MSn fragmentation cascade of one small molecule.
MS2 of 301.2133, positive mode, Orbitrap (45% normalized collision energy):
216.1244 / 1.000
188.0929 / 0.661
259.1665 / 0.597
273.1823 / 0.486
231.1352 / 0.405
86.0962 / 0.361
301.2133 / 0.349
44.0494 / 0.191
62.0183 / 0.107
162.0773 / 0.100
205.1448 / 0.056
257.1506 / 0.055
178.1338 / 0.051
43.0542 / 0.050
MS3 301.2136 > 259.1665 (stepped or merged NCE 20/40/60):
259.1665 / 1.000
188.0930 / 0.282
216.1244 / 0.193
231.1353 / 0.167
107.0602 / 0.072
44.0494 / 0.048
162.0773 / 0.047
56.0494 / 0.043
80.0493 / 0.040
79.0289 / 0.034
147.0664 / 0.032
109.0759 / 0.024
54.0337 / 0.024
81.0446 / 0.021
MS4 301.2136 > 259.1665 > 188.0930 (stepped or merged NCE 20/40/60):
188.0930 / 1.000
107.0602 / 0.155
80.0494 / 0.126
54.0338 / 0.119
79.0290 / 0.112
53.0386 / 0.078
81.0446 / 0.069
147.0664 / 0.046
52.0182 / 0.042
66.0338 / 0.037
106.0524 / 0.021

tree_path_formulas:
C16H25N6+ -(C3H6)-> C13H19N6+ -(C4H9N)-> C9H10N5+
{"adduct": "[M+H]+", "formula": "C16H24N6", "name": "1-{3-CYCLOBUTYL-[1,2,4]TRIAZOLO[4,3-B]PYRIDAZIN-6-YL}-4-(PROPAN-2-YL)PIPERAZINE", "smiles": "C(C)(C)N1CCN(c2ccc3nnc(C4CCC4)n3n2)CC1"}
